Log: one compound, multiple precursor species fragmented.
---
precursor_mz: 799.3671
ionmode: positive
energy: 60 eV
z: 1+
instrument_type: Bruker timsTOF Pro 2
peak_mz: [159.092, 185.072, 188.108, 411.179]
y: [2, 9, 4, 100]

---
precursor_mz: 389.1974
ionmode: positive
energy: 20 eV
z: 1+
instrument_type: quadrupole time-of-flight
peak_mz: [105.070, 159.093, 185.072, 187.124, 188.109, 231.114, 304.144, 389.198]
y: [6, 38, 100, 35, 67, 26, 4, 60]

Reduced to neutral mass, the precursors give 388.1889 from 799.3671 as [2M+Na]+; 388.1901 from 389.1974 as [M+H]+.
1. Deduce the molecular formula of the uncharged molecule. C23H24N4O2
2. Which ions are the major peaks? from the [M+H]+ precursor, 231.114 C13H15N2O2+, 188.109 C12H14NO+, 187.124 C12H15N2+, 185.072 C11H9N2O+, 159.093 C10H11N2+
3. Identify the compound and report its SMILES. Cc1nn(-c2ccccc2)cc1C(=O)NCc1ccccc1CN1CCCC1=O
